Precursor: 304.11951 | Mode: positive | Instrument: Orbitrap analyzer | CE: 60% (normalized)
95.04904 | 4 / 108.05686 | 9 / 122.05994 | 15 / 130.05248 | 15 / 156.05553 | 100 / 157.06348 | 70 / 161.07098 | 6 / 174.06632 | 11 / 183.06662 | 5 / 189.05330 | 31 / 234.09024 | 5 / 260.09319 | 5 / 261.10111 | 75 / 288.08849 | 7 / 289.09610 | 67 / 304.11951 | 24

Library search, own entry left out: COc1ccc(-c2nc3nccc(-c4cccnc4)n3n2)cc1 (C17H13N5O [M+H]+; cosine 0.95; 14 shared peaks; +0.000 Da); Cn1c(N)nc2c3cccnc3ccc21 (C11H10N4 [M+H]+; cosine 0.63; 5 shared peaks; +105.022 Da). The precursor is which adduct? [M+H]+. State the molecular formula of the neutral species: C17H13N5O. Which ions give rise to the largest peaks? 289.09610 C16H11N5O+, 288.08849 C16H10N5O+, 260.09319 C15H10N5+, 183.06662 C10H7N4+, 108.05686 C7H8O+, 95.04904 C6H7O+. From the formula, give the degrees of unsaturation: 14. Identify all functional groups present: methoxy; benzene ring; pyridine; pyrimidine. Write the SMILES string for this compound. COc1ccc(-c2nc3nccc(-c4ccncc4)n3n2)cc1. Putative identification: 2-(4-methoxyphenyl)-7-(pyridin-4-yl)[1,2,4]triazolo[1,5-a]pyrimidine.
